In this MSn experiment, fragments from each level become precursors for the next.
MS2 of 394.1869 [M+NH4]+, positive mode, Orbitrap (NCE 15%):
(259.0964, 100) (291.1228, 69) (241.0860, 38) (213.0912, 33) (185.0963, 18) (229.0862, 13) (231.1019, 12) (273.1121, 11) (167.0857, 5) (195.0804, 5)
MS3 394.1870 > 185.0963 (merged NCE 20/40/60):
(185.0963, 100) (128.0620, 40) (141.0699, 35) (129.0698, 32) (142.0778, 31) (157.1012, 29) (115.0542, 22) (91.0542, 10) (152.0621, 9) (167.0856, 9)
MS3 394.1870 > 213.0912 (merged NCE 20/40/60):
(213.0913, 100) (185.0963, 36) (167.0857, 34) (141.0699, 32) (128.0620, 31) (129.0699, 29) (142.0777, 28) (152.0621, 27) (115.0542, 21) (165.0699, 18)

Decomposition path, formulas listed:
C20H28NO7+ -(C7H15NO6)-> C13H13O+
C20H28NO7+ -(C6H15NO5)-> C14H13O2+
Formula: C20H24O7
Class: Terpene lactones
Smiles: C=C(C)C(=O)OC1C(C=O)=CCCC(CO)=CC2OC(=O)C(=C)C2C1OC
